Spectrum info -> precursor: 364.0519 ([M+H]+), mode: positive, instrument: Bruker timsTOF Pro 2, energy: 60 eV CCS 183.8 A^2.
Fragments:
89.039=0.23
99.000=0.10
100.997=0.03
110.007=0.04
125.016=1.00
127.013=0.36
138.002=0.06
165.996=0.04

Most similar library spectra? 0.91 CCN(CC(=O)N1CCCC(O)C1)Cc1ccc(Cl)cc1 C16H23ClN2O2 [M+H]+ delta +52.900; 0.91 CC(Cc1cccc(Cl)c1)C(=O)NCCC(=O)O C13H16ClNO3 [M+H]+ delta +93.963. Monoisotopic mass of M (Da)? 363.0444. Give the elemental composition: C16H14ClN3O3S. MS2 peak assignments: 165.996 C7H4NO2S+, 125.016 C7H6Cl+, 89.039 C7H5+. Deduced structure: Cn1c(=O)c2cc(C(=O)NCc3ccccc3Cl)sc2n(C)c1=O. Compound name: N-[(2-chlorophenyl)methyl]-1,3-dimethyl-2,4-dioxo-1H,2H,3H,4H-thieno[2,3-d]pyrimidine-6-carboxamide.
